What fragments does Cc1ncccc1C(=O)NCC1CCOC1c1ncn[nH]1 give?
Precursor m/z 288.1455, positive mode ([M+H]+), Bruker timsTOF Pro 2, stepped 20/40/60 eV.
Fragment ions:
intermediate, 5–30 % | 122.0721 [C6H8N3+] / 140.0826 [C6H10N3O+] / 149.0719 [C8H9N2O+] / 152.0826 [C7H10N3O+]
dominant, > 30 % | 92.0502 [C6H6N+] / 120.0452 [C7H6NO+] / 288.1459 [C14H18N5O2+]
